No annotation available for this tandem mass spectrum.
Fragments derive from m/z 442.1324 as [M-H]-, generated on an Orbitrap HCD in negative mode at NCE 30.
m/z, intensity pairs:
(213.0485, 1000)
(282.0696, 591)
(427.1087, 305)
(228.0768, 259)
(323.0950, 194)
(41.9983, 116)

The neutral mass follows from [M-H]- as 442.1324 + 1.0073 = 443.1397 Da.
Mass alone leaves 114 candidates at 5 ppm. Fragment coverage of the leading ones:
C16H20ClF2N9O2 0.0 ppm, 100%
C11H25F4N7O3S2 +0.1 ppm, 100%
C15H20F2N9O3P +0.4 ppm, 100%
C15H21N7O9 -0.9 ppm, 100%
C24H21N5O2S -4.3 ppm, 100%
Spectrum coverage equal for C24H21N5O2S and C15H21N7O9. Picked C24H21N5O2S, -4.3 ppm, RDBE 17.
Product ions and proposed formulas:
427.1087 C23H17N5O2S-, loss of a methyl radical (CH3)
228.0768 C12H10N3O2-, loss of C12H10N2S
213.0485 C12H9N2S-, loss of C12H11N3O2
41.9983 CNO-, loss of C23H20N4OS; cyanate
Cleavage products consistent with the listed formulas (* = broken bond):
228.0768 *C(=O)Nc1c(C)n(C)n(-c2ccccc2)c1=O
213.0485 *c1cc2c(C)nn(-c3ccccc3)c2s1
Final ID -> Cc1nn(-c2ccccc2)c2sc(C(=O)Nc3c(C)n(C)n(-c4ccccc4)c3=O)cc12 | C24H21N5O2S
